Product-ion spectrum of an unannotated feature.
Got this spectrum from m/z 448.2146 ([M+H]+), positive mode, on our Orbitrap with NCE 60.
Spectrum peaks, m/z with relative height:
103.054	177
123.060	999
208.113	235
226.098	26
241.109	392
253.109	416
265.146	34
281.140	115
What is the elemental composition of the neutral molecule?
C25H26FN5O2
Putative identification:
K-Ras-PDEdelta-IN-1
What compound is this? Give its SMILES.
n1(CCCC(=O)NCCc2ccc(F)cc2)nc(C)c2cn(-c3ccc(C)cc3)nc2c1=O
